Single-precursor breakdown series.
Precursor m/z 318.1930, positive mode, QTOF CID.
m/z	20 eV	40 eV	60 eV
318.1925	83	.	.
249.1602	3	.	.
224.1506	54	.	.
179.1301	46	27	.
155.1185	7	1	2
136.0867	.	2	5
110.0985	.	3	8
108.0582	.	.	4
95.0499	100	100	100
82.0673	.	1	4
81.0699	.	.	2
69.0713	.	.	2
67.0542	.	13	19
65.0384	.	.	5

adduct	[M+H]+
fragments	224.1506 C10H18N5O+; 179.1301 C9H15N4+; 95.0499 C6H7O+; 67.0542 C5H7+
formula	C16H23N5O2
smiles	CC(NC(=O)CN1CCCC(Cn2cncn2)C1)c1ccco1
